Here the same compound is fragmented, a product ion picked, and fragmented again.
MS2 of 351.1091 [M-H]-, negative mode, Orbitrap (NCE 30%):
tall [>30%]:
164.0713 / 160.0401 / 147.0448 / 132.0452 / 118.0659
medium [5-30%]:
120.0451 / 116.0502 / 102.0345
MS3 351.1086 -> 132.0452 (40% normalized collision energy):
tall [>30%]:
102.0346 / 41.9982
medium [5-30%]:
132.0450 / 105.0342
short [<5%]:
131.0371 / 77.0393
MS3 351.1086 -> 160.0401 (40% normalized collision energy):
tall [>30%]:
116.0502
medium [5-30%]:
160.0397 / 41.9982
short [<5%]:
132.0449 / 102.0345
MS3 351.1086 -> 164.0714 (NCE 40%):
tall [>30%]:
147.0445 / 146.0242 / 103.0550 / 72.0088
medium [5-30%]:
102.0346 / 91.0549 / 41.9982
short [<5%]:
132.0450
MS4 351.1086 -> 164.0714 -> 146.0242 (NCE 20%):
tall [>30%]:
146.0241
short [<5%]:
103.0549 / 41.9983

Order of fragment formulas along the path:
C18H15N4O4- -(C9H5N3O2)-> C9H10NO2- -(CH6)-> C8H4NO2-
Provide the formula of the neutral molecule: C18H16N4O4
Translate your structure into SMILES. O=C(Cn1nnc2ccccc2c1=O)NC(Cc1ccccc1)C(=O)O
